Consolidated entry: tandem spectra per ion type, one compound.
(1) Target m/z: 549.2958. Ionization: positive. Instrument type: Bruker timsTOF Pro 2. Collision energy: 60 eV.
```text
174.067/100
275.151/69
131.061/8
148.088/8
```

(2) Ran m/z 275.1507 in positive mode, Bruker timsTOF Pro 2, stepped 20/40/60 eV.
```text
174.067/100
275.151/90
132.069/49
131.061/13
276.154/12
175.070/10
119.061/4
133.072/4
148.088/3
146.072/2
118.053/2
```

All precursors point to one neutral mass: 274.1443 from 549.2958 as [2M+H]+, 274.1434 from 275.1507 as [M+H]+.
State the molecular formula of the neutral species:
C14H18N4O2
Exercise: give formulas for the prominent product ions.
from the [2M+H]+ precursor, 275.151 C14H19N4O2+, 174.067 C9H8N3O+, 148.088 C8H10N3+, 131.061 C8H7N2+
Give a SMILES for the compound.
N(C(=O)NCc1ccn2ccnc2c1)C1CCCOC1
Name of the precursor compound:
3-({imidazo[1,2-a]pyridin-7-yl}methyl)-1-(oxan-3-yl)urea
